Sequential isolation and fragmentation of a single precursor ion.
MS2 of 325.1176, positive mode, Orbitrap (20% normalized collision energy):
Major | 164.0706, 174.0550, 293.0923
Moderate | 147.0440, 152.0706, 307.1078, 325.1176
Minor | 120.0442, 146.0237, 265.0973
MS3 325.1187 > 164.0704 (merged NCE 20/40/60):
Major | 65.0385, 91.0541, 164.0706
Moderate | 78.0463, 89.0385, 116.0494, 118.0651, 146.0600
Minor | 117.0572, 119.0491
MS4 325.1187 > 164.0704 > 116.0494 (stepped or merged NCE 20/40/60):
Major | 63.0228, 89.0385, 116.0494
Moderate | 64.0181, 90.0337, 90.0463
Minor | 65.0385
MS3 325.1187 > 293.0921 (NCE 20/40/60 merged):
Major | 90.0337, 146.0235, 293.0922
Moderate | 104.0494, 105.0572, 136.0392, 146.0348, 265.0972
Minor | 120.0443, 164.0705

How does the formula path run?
C18H17N2O4+ -(C9H7NO2)-> C9H10NO2+ -(CH4O2)-> C8H6N+
C18H17N2O4+ -(CH4O)-> C17H13N2O3+
1. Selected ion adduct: [M+H]+
2. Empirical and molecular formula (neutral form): C18H16N2O4
3. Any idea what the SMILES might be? COC(=O)c1cccc(NC(=O)Cc2noc3ccc(C)cc23)c1
